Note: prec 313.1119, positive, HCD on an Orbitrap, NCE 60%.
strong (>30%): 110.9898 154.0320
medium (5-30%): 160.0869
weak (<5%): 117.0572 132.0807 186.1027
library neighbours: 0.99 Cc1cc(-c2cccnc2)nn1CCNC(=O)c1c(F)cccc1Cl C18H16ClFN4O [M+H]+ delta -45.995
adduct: [M+H]+
neutral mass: 312.1045
candidate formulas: C10H15F3N4O4 (+0.3 ppm), C16H16N4OS (+0.5 ppm), C8H17F5N4OS (+1.0 ppm); 24 CHNOPSFCl formulas within 5 ppm
formula: C16H16N4OS
precursor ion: C16H17N4OS+
fragments: 160.0869 C9H10N3+; 154.0320 C7H8NOS+; 110.9898 C5H3OS+
groups: amide; pyridine; thiophene; pyrazole
smiles: Cc1cc(-c2cccnc2)nn1CCNC(=O)c1ccsc1
